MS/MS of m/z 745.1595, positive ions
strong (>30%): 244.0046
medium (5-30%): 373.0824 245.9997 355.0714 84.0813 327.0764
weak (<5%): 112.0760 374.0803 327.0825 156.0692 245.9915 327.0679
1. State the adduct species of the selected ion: [2M+H]+
2. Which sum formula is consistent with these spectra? C16H15F3N2O3S
3. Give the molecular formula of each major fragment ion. 84.0813 C5H10N+
4. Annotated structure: Cc1c(C(=O)N2CCCC(C(=O)O)C2)sc2nc(C(F)(F)F)ccc12
5. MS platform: Bruker timsTOF Pro 2
6. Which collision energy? 60 eV
7. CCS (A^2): 249.5
